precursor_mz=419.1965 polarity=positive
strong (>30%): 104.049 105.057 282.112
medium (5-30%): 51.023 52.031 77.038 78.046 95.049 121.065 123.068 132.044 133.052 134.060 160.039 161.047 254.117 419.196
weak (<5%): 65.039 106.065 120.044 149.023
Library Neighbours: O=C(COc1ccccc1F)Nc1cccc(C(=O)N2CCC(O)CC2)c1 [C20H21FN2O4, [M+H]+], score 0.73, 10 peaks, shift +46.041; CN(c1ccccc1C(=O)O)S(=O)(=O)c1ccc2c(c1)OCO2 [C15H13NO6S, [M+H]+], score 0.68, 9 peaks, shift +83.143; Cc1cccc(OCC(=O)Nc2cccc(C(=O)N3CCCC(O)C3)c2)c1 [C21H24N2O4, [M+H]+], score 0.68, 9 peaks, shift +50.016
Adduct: [M+H]+
Formula: C25H26N2O4
Precursor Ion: C25H27N2O4+
Fragments: 282.112 C17H16NO3+; 161.047 C9H7NO2+; 134.060 C8H8NO+; 133.052 C8H7NO+; 105.057 C7H7N+; 104.049 C7H6N+; 78.046 C6H6+; 77.038 C6H5+
Diagnostic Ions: 77.038 = phenyl
Smiles: CCOc1ccccc1NC(=O)c1cccc(NC(=O)COc2c(C)cccc2C)c1
Name: 3-{[(2,6-dimethylphenoxy)acetyl]amino}-N-(2-ethoxyphenyl)benzamide
Instrument: Orbitrap ID-X, MSn scans merged into one pseudo-MS2
Collision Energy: stepped or merged NCE 20/30/40/60
